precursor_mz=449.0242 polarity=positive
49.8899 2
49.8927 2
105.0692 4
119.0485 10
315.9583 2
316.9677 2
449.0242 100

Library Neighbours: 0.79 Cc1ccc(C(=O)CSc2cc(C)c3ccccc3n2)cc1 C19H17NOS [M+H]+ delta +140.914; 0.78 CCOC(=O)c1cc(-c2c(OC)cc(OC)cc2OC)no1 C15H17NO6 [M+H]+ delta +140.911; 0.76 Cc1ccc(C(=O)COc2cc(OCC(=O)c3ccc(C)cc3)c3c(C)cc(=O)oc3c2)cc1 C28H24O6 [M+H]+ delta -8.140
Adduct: [M+H]+
Neutral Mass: 448.0172
Formula: C20H17IO4
Fragments: 119.0485 C8H7O+; 105.0692 C8H9+
Name: 8-iodo-3,4-dimethyl-7-[2-(4-methylphenyl)-2-oxoethoxy]-2H-chromen-2-one
Smiles: Cc1c(C)c(=O)oc2c(I)c(OCC(=O)c3ccc(C)cc3)ccc12
Instrument: Orbitrap ID-X
Collision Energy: NCE 20%
